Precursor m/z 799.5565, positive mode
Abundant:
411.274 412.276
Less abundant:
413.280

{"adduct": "[2M+Na]+", "formula": "C22H36N4O2", "fragments": "411.274 C22H36N4NaO2+", "instrument": "Bruker timsTOF Pro 2", "collision_energy": "20/40/60 eV combined", "ccs": "283.4"}
